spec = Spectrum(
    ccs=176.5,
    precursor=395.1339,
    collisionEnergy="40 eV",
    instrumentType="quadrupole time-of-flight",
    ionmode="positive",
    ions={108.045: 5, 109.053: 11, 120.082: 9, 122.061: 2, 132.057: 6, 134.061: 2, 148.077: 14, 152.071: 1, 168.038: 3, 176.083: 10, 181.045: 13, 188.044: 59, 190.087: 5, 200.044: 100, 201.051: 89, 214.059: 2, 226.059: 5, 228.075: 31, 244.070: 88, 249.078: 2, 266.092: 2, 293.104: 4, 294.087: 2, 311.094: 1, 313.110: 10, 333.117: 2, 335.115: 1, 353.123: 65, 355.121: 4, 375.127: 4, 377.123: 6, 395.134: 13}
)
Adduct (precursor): [M+H]+. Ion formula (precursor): C18H18F3N4O3+. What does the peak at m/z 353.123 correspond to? C16H16F3N4O2+. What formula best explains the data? C18H17F3N4O3. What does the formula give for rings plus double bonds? 11. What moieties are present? amide; alcohol; benzene ring; pyridine; pyrazole; trifluoromethyl. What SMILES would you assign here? CC(=O)Nc1ccc(OCC(O)Cn2nc(C(F)(F)F)c3cnccc32)cc1.
